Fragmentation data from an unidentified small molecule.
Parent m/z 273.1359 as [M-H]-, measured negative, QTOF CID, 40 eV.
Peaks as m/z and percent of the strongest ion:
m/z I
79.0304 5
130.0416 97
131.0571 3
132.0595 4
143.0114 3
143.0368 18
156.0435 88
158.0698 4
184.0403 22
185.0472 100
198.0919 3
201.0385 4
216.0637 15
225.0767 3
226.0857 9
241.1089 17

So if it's [M-H]-, the molecule itself is 273.1359 + 1.0073 = 274.1432 Da.
Accurate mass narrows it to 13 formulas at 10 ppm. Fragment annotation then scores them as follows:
C14H18N4O2 +0.7 ppm, 98%
C11H19FN4O3 -3.4 ppm, 70%
C9H19ClN8 +3.9 ppm, 70%
No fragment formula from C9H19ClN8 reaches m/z 241.1089, yet C14H18N4O2 explains it as C13H13N4O-.
C14H18N4O2 (+0.7 ppm, RDBE 8) gives the best fit to the product ions.
Main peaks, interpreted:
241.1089 C13H13N4O-, loss of methanol (CH4O)
225.0767 C12H9N4O-, loss of C2H8O
216.0637 C10H8N4O2-, loss of C4H9
201.0385 C9H5N4O2-, loss of C5H12
185.0472 C9H5N4O-, loss of C5H12O
143.0368 C7H3N4-, loss of C7H14O2
130.0416 C7H4N3-, loss of C7H13NO2
Cleaved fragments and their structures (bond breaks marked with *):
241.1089 *C(=O)C(Nc1ccc2nccnc2n1)C(C)(C)C
216.0637 *C(Nc1ccc2nccnc2n1)C(=O)OC
201.0385 *OC(=O)C(*)Nc1ccc2nccnc2n1
185.0472 *C(=O)C(*)Nc1ccc2nccnc2n1
Taken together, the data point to methyl 3,3-dimethyl-2-({pyrido[2,3-b]pyrazin-6-yl}amino)butanoate (C14H18N4O2; COC(=O)C(Nc1ccc2nccnc2n1)C(C)(C)C).
